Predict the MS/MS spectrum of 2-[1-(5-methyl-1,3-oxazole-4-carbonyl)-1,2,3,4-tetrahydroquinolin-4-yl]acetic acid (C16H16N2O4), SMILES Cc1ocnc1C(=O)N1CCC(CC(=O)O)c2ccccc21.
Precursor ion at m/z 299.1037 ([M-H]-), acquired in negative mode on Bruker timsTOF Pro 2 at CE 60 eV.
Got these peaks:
81.0216 7
82.0298 32
92.0506 15
116.0500 9
118.0663 4
122.0230 4
128.0505 47
130.0656 20
131.0361 6
142.0659 100
144.0820 29
146.0974 7
157.0525 6
158.0464 3
167.0606 4
170.0598 5
172.0629 7
173.0722 16
181.0794 3
183.0567 4
